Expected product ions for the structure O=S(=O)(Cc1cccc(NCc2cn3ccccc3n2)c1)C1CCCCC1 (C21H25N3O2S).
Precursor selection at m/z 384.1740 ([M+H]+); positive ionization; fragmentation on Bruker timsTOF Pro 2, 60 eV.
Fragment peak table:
Peak m/z	relative abundance
78.034	9
105.045	42
131.061	100
143.073	7
144.081	3
158.085	3
236.119	18
